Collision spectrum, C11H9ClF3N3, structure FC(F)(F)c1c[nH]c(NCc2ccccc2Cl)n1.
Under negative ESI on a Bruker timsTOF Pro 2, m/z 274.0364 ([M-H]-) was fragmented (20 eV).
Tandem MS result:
+++, 30-100%: 149.0204 274.0375. ++, 5-30%: 238.0599. +, 0-5%: 254.0297.
